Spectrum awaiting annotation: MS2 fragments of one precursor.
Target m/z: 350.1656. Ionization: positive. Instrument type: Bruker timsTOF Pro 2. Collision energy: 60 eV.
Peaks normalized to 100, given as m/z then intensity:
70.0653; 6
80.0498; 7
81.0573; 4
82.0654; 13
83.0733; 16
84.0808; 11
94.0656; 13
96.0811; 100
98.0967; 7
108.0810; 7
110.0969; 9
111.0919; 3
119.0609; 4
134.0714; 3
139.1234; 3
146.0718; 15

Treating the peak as [M+H]+ leaves a neutral of 350.1656 - 1.0073 = 349.1583 Da.
formula_candidates=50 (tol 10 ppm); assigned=C16H23N5O2S; error=+3.1 ppm; rdbe=8
Product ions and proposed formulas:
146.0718 C8H8N3+, loss of C8H16N2O2S
110.0969 C7H12N+, loss of C9H12N4O2S
96.0811 C6H10N+, loss of C10H14N4O2S
94.0656 C6H8N+, loss of C10H16N4O2S
84.0808 C5H10N+, loss of C11H14N4O2S
83.0733 C5H9N+, loss of C11H15N4O2S
82.0654 C5H8N+, loss of C11H16N4O2S
Here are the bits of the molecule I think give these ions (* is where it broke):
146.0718 *c1cnc2c(c1)c(C)nn2C
Identity: 1,3-dimethyl-5-{octahydro-1H-pyrrolo[1,2-a][1,4]diazepine-2-sulfonyl}-1H-pyrazolo[3,4-b]pyridine, C16H23N5O2S, structure Cn1nc(C)c2cc(S(=O)(=O)N3CCCN4CCCC4C3)cnc21.
